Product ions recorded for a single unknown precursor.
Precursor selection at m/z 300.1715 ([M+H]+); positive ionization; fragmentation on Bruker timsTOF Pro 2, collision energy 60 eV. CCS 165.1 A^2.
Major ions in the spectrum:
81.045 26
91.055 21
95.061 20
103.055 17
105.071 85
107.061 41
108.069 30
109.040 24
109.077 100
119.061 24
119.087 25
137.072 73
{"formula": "C17H21N3O2", "smiles": "Cc1ccccc1CCC(=O)NC1(c2ncc[nH]2)CCOC1"}
